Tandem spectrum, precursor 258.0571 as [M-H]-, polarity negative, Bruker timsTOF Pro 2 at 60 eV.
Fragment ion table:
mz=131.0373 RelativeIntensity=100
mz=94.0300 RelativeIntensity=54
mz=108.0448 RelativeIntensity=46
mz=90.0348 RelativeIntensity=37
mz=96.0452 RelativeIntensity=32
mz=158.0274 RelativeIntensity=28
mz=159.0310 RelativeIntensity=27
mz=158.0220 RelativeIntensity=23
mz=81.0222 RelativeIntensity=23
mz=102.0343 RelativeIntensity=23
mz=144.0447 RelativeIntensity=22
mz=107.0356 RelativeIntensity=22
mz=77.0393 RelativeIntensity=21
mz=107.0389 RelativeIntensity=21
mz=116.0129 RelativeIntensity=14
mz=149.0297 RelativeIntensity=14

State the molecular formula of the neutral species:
C11H11F2NO4
How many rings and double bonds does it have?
6
Which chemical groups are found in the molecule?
carboxylic acid, amide, furan
Write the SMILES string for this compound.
c1(C(=O)O)ccc(CNC(=O)C2(C)CC2(F)F)o1
